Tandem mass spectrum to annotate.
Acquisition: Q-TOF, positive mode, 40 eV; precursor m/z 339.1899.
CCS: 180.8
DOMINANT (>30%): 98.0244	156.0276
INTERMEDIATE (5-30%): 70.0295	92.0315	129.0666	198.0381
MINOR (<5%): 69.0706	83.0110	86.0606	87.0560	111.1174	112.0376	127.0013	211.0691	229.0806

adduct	[M+H]+
formula	C15H25F3N2O3
smiles	C1CCCCC(N(C)C(=O)CCNC(=O)OCC(F)(F)F)CC1
name	2,2,2-trifluoroethyl N-{2-[cyclooctyl(methyl)carbamoyl]ethyl}carbamate
